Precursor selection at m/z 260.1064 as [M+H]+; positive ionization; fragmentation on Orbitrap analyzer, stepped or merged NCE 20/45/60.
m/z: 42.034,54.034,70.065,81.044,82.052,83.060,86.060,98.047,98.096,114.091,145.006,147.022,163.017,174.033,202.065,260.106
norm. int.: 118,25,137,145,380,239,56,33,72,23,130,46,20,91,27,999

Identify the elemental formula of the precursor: C10H18N3O3S+. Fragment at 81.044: C4H5N2+. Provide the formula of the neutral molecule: C10H17N3O3S. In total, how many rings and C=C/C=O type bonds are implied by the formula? 4. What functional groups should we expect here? sulfonamide; imidazole. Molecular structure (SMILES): CC1CN(S(=O)(=O)c2cn(C)cn2)CCCO1.
